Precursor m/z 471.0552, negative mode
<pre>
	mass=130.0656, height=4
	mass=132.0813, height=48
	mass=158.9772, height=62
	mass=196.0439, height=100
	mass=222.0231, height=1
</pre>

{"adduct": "[M+HCOO]-", "candidate_formulas": "C19H20Cl2N2O3S (-0.4 ppm), C13H18N2O12S (-2.5 ppm), C18H14F3N2O5P (-5.3 ppm), C14H16ClN8O2PS (+6.3 ppm), C13H18ClF2N6O2PS (-8.5 ppm); 329 CHNOPSFCl formulas within 10 ppm", "formula": "C19H20Cl2N2O3S", "rdbe": "10", "smiles": "CC(Cc1c(Cl)cccc1Cl)NC(=O)N1CCS(=O)(=O)c2ccccc2C1", "name": "N-[1-(2,6-dichlorophenyl)propan-2-yl]-1,1-dioxo-2,3,4,5-tetrahydro-1lambda6,4-benzothiazepine-4-carboxamide", "instrument": "Bruker timsTOF Pro 2", "collision_energy": "40 eV", "ccs": "196.4"}
